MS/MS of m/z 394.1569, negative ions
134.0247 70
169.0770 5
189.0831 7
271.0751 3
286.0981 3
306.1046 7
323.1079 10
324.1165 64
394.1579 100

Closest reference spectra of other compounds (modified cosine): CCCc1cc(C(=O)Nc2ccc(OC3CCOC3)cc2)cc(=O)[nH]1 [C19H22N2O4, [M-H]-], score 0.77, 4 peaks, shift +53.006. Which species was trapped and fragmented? [M-H]-. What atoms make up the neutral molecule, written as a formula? C22H22FN3O3. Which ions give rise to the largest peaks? 324.1165 C18H15FN3O2-, 306.1046 C18H13FN3O-, 189.0831 C11H10FN2-, 169.0770 C11H9N2-, 134.0247 C7H4NO2-. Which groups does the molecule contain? amide; benzene ring; pyrazole; aryl fluoride. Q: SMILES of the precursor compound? Cc1cc(C)n(-c2ccc(C(=O)Nc3ccccc3OC3CCOC3)cc2F)n1. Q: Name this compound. 4-(3,5-dimethyl-1H-pyrazol-1-yl)-3-fluoro-N-[2-(oxolan-3-yloxy)phenyl]benzamide. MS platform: Bruker timsTOF Pro 2. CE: 20/40/60 eV combined. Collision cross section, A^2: 202.4.
